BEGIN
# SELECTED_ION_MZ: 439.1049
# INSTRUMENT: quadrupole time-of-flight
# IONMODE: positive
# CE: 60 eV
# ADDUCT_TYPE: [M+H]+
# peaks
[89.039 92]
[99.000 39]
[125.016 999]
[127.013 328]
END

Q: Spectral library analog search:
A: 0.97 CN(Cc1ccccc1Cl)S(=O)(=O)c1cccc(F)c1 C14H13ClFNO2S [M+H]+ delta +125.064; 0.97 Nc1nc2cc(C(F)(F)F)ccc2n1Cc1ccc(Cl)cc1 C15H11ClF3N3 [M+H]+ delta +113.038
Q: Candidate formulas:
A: C21H18ClF3N2O3 (+4.2 ppm), C24H15ClN6O (-4.5 ppm), C17H27O7PS2 (+9.2 ppm); 309 CHNOPSFCl formulas within 10 ppm
Q: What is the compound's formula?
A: C21H18ClF3N2O3
Q: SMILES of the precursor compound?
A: O=c1c(C(F)(F)F)cc(-c2ccccc2)nn1CC(O)COCc1ccccc1Cl
